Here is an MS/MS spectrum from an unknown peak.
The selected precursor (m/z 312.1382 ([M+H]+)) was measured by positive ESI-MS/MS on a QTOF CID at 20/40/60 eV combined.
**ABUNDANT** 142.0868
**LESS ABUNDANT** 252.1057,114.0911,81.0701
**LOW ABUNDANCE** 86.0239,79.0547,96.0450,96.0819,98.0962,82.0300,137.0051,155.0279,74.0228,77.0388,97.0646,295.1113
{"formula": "C14H21N3O3S", "smiles": "CCC1CN(C(=O)CC(NC(N)=O)c2cccs2)CC1O"}
